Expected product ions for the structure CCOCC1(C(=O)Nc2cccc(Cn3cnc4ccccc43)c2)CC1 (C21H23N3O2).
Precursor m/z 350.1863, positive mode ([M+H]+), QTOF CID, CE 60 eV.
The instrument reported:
S (above 30% of base peak) | 91.0547, 115.0546, 130.0660, 141.0694, 142.0666, 143.0733, 153.0576, 167.0732
CCS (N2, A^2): 191.8
